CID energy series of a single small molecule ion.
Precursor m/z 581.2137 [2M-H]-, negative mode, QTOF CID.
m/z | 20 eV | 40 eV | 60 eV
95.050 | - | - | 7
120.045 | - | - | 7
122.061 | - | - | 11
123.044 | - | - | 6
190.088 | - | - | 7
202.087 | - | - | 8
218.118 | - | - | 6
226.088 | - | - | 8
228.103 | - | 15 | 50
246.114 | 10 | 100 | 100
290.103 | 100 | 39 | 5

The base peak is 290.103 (C15H16NO5-) when the collision energy is low and 246.114 (C14H16NO3-) when it is high.
Main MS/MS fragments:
290.103 C15H16NO5-, 246.114 C14H16NO3-, 228.103 C14H14NO2-, 122.061 C7H8NO-
What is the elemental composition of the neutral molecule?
C15H17NO5
2D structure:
C1CC2OC1CC2C(=O)N1CCc2occc2C1C(=O)O
